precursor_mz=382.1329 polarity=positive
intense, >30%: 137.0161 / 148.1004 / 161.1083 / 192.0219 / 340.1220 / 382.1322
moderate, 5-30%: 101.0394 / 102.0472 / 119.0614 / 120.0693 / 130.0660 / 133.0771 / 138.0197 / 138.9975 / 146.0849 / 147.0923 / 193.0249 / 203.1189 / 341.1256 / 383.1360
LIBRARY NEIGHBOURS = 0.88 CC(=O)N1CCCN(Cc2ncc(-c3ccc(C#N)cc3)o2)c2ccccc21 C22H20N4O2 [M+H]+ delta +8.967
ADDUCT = [M+H]+
CANDIDATE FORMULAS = C21H20ClN3O2 (+3.2 ppm), C12H21F5N3O3P (+4.1 ppm), C11H23F3N3O6P (-5.3 ppm), C14H25ClFN5S2 (+8.5 ppm); 118 CHNOPSFCl formulas within 10 ppm
FORMULA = C21H20ClN3O2
FRAGMENTS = 340.1220 C19H19ClN3O+; 192.0219 C10H7ClNO+; 148.1004 C9H12N2+; 147.0923 C9H11N2+; 130.0660 C9H8N+; 102.0472 C8H6+; 101.0394 C8H5+
NEUTRAL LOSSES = C2H2O (ketene) to 340.1220
SMILES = CC(=O)N1CCCN(Cc2ncc(-c3ccccc3Cl)o2)c2ccccc21
INSTRUMENT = Bruker timsTOF Pro 2
COLLISION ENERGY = stepped 20/40/60 eV
CCS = 188.3
